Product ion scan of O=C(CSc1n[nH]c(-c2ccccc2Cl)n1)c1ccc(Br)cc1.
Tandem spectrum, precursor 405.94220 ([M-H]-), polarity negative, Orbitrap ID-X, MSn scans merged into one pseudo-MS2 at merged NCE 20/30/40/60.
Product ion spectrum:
mz:405.93991 ab:33
mz:208.98068 ab:63
mz:180.97524 ab:71
mz:178.01687 ab:100
mz:142.04051 ab:33
mz:115.02981 ab:13
mz:78.91847 ab:12
mz:57.97534 ab:29
